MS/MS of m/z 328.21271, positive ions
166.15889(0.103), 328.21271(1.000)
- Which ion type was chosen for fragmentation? [M+H]+
- Neutral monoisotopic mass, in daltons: 327.2059
- Elemental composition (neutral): C18H25N5O
- Give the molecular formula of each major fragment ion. 166.15889 C11H20N+
- What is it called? 2-[(1-cyclopentylpiperidin-4-yl)methyl]-6-(1H-pyrazol-1-yl)-2,3-dihydropyridazin-3-one
- Report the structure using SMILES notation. C1CN(C2CCCC2)CCC1Cn1nc(-n2cccn2)ccc1=O
- Which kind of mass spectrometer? Orbitrap ID-X
- Energy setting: NCE 20%
